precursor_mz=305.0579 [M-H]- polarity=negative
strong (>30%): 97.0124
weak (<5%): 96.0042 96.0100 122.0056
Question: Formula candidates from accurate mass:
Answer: C12H13F3N2O2S (+0.6 ppm), C12H16F2N2OS2 (-6.6 ppm), C18H11FN2S (+8.1 ppm); 74 CHNOPSFCl formulas within 10 ppm
Question: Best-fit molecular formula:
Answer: C12H13F3N2O2S
Question: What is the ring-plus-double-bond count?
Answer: 6
Question: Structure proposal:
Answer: Cc1ccc(C(=O)NC2CC(=O)N(CC(F)(F)F)C2)s1
Question: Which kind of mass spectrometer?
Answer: Bruker timsTOF Pro 2
Question: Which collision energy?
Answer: 60 eV
Question: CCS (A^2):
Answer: 168.3
